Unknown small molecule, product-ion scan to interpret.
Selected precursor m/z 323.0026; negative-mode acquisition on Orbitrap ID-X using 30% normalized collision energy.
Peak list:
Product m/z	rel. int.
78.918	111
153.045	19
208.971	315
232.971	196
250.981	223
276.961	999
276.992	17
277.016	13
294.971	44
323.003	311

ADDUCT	[M-H]-
FORMULA	C13H13BrN2O3
GROUPS	ester, amide, benzene ring, indole, aryl bromide
SMILES	CCOC(=O)c1[nH]c2ccc(Br)cc2c1NC(C)=O
